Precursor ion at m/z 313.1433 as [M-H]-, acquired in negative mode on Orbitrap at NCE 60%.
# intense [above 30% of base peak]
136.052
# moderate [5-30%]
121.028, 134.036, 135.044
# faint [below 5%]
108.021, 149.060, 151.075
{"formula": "C19H22O4", "precursor_ion": "C19H21O4-", "fragments": "149.060 C9H9O2-; 136.052 C8H8O2-; 135.044 C8H7O2-; 134.036 C8H6O2-; 121.028 C7H5O2-", "smiles": "COc1ccc(CCC(=O)O)cc1OCCCc1ccccc1"}
